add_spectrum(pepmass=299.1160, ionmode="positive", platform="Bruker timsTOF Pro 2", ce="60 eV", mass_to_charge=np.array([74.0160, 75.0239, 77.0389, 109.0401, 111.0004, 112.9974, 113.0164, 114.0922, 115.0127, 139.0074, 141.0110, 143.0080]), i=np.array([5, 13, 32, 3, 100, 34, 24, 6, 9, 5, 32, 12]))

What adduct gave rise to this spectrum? [M+H]+
If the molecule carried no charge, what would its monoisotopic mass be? 298.1084
Neutral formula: C14H19ClN2O3
Precursor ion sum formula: C14H20ClN2O3+
Substructure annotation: amide; benzene ring; aryl chloride
Compound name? 3-[2-(4-chlorophenoxy)acetamido]-N-propylpropanamide
Structure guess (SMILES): CCCNC(=O)CCNC(=O)COc1ccc(Cl)cc1
